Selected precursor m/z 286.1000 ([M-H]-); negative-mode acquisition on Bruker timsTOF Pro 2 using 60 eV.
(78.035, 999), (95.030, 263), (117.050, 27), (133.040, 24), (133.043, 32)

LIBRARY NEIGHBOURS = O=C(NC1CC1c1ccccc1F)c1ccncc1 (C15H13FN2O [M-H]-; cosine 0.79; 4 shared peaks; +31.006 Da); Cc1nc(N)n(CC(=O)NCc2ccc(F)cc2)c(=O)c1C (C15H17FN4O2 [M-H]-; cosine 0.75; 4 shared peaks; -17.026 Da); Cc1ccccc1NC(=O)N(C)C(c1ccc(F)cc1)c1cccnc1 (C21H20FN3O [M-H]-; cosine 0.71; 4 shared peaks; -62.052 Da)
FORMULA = C15H14FN3O2
PRECURSOR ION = C15H13FN3O2-
FRAGMENTS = 95.030 C6H4F-, 78.035 C5H4N-
SMILES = O=C(CNC(=O)c1ccncc1)NCc1cccc(F)c1
